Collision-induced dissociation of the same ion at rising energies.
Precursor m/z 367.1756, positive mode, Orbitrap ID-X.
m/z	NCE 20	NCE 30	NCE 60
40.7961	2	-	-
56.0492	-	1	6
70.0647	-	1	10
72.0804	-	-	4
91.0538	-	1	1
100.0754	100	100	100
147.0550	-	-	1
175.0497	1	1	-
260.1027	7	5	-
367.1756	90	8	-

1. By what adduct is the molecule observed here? [M+H]+
2. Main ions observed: 100.0754 C5H10NO+
3. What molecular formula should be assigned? C20H22N4O3
4. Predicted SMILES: O=C(NCc1ccccc1)Nc1ccc2onc(CN3CCOCC3)c2c1
